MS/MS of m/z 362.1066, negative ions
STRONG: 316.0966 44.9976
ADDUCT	[M+HCOO]-
CANDIDATE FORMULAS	C17H19NO3S (-0.5 ppm), C18H12FN5 (+2.3 ppm), C17H17ClFN3 (-3.5 ppm), C12H19F4NO2S (+3.6 ppm), C12H14F3N5O2 (-4.9 ppm); 25 CHNOPSFCl formulas within 5 ppm
FORMULA	C17H19NO3S
INSTRUMENT	Orbitrap ID-X
COLLISION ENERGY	NCE 15
